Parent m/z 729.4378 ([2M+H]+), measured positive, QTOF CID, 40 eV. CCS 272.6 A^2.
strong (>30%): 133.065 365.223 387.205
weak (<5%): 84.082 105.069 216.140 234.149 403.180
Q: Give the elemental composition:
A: C23H28N2O2
Q: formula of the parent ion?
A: C46H57N4O4+
Q: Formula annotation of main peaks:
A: 365.223 C23H29N2O2+; 133.065 C9H9O+; 84.082 C5H10N+
Q: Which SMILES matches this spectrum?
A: Cc1cccc(C(=O)NC2(C)CCN(C(=O)c3cccc(C)c3C)C2)c1C
